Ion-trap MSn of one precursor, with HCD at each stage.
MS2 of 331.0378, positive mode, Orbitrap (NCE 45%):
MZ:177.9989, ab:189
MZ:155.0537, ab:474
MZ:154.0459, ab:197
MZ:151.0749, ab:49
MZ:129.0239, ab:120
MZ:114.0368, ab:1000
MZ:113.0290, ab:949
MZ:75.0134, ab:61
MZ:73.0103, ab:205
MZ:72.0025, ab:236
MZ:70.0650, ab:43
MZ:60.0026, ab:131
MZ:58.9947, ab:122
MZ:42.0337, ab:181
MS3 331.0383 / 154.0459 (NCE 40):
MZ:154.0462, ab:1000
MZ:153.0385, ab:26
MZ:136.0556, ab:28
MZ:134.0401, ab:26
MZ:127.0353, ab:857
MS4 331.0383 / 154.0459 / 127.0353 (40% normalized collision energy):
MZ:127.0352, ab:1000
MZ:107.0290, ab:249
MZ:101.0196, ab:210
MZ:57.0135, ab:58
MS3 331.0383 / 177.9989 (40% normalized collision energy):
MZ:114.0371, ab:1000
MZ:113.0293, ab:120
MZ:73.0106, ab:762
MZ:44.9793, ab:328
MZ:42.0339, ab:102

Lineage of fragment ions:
C13H13F2N2O2S2+, minus C5H7NO2S2 gives C8H6F2N+, minus CHN gives C7H5F2+
C13H13F2N2O2S2+, minus C8H5F2N gives C5H8NO2S2+
{"adduct": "[M+H]+", "formula": "C13H12F2N2O2S2", "smiles": "Cc1nc(C)c(S(=O)(=O)N2CCc3c(F)cc(F)cc32)s1"}
